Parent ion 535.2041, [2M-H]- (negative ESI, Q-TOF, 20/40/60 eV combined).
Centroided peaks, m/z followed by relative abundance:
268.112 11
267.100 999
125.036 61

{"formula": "C12H16N2O5", "precursor_ion": "C24H31N4O10-", "fragments": "267.100 C12H15N2O5-; 125.036 C5H5N2O2-", "rdbe": "6", "name": "4-{[(3-methyl-1,2-oxazol-5-yl)formamido]methyl}oxane-4-carboxylic acid", "smiles": "Cc1cc(C(=O)NCC2(C(=O)O)CCOCC2)on1"}
